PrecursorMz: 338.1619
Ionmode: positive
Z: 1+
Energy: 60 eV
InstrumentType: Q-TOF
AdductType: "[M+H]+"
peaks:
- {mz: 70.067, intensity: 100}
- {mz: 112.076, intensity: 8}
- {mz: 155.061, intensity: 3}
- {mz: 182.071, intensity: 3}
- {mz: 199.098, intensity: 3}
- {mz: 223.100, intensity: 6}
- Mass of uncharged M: 337.1539
- Precursor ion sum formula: C18H20N5O2+
- Assigned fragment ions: 223.100 C13H11N4+, 182.071 C11H8N3+, 155.061 C10H7N2+, 112.076 C6H10NO+, 70.067 C4H8N+
- Formula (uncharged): C18H19N5O2
- Rings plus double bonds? 12
- What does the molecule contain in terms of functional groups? amide, nitrile, benzene ring, pyrrolidine, pyrazole
- In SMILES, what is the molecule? CC(=O)N1CCCC1C(=O)Nc1cc(C)n(-c2cccc(C#N)c2)n1
